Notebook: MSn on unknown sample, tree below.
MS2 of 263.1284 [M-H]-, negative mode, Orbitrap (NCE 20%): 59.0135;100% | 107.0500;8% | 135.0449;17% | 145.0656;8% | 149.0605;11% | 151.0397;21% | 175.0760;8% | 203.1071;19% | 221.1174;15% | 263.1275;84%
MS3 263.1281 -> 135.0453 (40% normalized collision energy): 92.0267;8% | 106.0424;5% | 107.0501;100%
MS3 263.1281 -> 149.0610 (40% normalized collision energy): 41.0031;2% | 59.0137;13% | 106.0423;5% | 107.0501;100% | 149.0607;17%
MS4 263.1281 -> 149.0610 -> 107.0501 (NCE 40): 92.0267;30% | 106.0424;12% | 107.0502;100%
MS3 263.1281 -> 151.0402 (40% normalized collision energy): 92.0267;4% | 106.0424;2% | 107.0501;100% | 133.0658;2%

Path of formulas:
C15H19O4- -(C7H12O2)-> C8H7O2-
C15H19O4- -(C6H10O2)-> C9H9O2- -(C2H2O)-> C7H7O-
Give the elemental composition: C15H20O4. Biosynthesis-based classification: Terpenoids; Meroterpenoids. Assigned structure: Cc1ccc(C(C)(O)C(=O)C=CC(C)(C)O)c(O)c1. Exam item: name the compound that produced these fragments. Ligustiphenol.
